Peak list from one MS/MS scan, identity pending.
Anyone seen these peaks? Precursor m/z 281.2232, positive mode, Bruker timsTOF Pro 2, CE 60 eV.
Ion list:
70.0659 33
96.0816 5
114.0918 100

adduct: [M+H]+
formula: C16H28N2O2
groups: amide, alcohol, tertiary amine, pyrrolidine
smiles: O=C(C1CCCN1CCO)N1CCCC1C1CCCC1
name: 2-[(2S)-2-(2-cyclopentylpyrrolidine-1-carbonyl)pyrrolidin-1-yl]ethan-1-ol
